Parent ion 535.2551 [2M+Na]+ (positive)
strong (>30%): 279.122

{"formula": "C14H16N4O", "fragments": "279.122 C14H16N4NaO+", "instrument": "Bruker timsTOF Pro 2", "collision_energy": "20 eV", "ccs": "223.8"}
